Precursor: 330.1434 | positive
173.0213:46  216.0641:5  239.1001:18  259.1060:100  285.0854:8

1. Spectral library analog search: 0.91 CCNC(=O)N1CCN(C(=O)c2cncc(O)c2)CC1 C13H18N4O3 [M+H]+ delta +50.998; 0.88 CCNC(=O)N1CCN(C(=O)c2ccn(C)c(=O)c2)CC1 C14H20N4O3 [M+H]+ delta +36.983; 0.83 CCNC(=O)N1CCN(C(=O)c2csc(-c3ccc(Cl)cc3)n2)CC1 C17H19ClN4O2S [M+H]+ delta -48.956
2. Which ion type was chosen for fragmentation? [M+H]+
3. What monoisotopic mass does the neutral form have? 329.1351
4. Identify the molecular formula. C15H18F3N3O2
5. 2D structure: CCNC(=O)N1CCN(C(=O)c2ccccc2C(F)(F)F)CC1
6. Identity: N-ethyl-4-[2-(trifluoromethyl)benzoyl]piperazine-1-carboxamide
7. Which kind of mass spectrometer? Bruker timsTOF Pro 2
8. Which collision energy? 20 eV
